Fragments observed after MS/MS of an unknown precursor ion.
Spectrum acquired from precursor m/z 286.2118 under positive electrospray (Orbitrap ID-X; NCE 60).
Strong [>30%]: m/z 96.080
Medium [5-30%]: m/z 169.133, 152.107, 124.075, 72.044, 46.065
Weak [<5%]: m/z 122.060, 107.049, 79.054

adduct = [M+H]+
precursor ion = C14H28N3O3+
formula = C14H27N3O3
smiles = CN(C)C(=O)C1CCC(N)C(NC(=O)OC(C)(C)C)C1
